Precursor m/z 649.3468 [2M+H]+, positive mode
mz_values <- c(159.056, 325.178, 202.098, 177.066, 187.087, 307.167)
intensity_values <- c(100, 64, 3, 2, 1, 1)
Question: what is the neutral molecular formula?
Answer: C17H20N6O
Question: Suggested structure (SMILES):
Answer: Cc1cccc2nc(C(=O)N3CCn4c(nnc4C(C)C)C3)cn12
Question: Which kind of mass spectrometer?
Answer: Bruker timsTOF Pro 2
Question: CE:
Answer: 60 eV
Question: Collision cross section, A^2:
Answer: 251.9
